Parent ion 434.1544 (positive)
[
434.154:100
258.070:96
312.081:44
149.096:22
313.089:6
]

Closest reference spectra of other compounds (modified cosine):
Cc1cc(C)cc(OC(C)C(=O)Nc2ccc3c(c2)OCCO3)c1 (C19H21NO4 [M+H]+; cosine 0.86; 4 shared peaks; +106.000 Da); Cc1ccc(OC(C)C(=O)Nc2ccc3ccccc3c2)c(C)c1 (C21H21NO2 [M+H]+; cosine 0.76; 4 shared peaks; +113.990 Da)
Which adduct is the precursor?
[M+H]+
What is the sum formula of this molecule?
C24H23N3O3S
Interpret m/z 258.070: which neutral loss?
C11H12O2
Identify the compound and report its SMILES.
Cc1ccc(C)c(OC(C)C(=O)Nc2ccc(-c3csc4nc(C)cc(=O)n34)cc2)c1
Instrument:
Orbitrap ID-X
Which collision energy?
NCE 20%
